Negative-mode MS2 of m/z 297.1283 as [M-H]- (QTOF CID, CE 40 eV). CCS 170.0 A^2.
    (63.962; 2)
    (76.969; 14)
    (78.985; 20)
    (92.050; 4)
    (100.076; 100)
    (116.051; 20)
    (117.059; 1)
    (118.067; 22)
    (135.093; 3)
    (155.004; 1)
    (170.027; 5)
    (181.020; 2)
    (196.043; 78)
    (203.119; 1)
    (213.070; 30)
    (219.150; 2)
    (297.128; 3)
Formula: C14H22N2O3S
Smiles: CC(C)CC(=O)NC(C)c1ccccc1NS(C)(=O)=O
